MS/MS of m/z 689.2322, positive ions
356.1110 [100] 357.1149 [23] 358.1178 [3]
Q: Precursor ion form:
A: [2M+Na]+
Q: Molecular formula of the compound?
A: C17H19NO6
Q: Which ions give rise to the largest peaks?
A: 356.1110 C17H19NNaO6+
Q: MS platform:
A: Bruker timsTOF Pro 2
Q: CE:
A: 40 eV
Q: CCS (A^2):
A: 242.7
